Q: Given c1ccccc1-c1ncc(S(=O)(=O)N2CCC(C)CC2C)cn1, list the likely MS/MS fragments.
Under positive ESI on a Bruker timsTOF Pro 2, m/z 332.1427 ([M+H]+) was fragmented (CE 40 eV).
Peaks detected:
70.066   3% C4H8N+
77.039   3% C6H5+
103.055   5%
104.050   60%
110.097   2% C7H12N+
112.113   100% C7H14N+
116.050   2%
117.996   23% C3H4NO2S+
128.051   9%
130.066   2%
144.045   9%
145.077   5%
155.061   4% C10H7N2+
156.069   14% C10H8N2+
157.077   23% C10H9N2+
173.071   7%
221.038   4% C10H9N2O2S+
236.049   2% C10H10N3O2S+
